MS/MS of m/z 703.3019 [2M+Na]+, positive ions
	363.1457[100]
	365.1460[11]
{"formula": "C15H24N4O3S", "instrument": "Bruker timsTOF Pro 2", "collision_energy": "60 eV", "ccs": "249.6"}
